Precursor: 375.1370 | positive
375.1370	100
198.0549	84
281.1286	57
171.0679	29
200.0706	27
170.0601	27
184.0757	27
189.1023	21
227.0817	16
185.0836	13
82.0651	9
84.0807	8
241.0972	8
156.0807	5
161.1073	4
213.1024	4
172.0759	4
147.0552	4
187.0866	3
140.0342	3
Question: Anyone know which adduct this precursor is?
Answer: [M+H]+
Question: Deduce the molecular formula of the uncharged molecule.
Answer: C19H22N2O4S
Question: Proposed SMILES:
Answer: CCS(=O)(=O)C1CCN(C(=O)c2cnccc2Oc2ccccc2)CC1
Question: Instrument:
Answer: Orbitrap ID-X
Question: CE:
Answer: stepped or merged NCE 20/45/60
